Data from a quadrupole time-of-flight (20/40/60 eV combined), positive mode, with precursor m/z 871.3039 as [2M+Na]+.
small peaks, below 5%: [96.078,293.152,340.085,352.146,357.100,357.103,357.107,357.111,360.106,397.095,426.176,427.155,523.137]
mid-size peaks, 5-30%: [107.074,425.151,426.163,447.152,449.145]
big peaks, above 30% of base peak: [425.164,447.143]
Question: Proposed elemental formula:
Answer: C22H24N4O3S
Question: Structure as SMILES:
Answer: CN(c1ccccc1)S(=O)(=O)c1cccc(C(=O)Nc2ccnn2C2CCCC2)c1
Question: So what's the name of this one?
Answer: N-(1-cyclopentyl-1H-pyrazol-5-yl)-3-[methyl(phenyl)sulfamoyl]benzamide
